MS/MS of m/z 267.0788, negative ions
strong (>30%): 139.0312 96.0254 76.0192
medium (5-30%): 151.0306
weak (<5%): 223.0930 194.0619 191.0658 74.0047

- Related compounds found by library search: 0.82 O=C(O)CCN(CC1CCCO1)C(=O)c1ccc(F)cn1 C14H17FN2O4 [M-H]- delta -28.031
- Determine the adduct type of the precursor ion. [M-H]-
- State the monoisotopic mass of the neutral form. 268.0859
- What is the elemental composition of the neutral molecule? C12H13FN2O4
- Fragmentation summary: 139.0312 C6H4FN2O-, 96.0254 C5H3FN-, 76.0192 C5H2N-
- Enter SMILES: COC1(C(=O)O)CCN(C(=O)c2ccc(F)cn2)C1
- Which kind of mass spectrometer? Bruker timsTOF Pro 2
- Collision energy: 40 eV
- CCS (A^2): 160.8
